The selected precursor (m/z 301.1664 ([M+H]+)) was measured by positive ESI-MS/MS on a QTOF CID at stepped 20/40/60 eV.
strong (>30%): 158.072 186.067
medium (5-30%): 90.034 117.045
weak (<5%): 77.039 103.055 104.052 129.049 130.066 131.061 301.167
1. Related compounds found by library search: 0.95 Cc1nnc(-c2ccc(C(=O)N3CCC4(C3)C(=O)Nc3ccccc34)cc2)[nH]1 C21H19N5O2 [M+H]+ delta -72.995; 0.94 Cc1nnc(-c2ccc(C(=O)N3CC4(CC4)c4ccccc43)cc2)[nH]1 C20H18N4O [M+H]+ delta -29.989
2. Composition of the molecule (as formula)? C16H20N4O2
3. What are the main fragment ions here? 186.067 C10H8N3O+, 158.072 C9H8N3+, 90.034 C6H4N+
4. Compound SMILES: CCOC1CC(NC(=O)c2ccc(-c3nnc(C)[nH]3)cc2)C1
